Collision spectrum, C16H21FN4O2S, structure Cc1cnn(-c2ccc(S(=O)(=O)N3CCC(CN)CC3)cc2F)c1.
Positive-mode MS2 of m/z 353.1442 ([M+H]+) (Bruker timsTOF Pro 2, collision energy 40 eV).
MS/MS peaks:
135.036, 3%
148.057, 4%
175.067, 100% [C10H8FN2+]
191.062, 56%
239.029, 12% [C10H8FN2O2S+]
336.119, 5% [C16H19FN3O2S+]
